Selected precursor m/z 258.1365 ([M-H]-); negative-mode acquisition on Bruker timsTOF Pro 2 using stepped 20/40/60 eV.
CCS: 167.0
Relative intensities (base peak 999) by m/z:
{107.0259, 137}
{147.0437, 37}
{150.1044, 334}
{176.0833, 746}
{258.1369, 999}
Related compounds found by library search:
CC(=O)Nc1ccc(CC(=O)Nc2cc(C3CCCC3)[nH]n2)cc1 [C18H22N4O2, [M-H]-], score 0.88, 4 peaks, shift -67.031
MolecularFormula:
C13H17N5O
Give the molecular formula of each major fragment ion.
176.0833 C9H10N3O-; 150.1044 C8H12N3-; 107.0259 C5H3N2O-
Assigned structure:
O=C(Cn1cccn1)Nc1cc(C2CCCC2)[nH]n1
